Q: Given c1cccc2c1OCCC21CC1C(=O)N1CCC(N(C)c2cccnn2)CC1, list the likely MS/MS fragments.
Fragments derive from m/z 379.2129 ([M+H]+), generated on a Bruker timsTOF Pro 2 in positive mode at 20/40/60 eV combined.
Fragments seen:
strong (>30%): 187.076 379.213
medium (5-30%): 84.081 110.072 115.055 131.086 141.071 144.058 159.081 169.066 193.145
weak (<5%): 131.050
CCS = 184.4
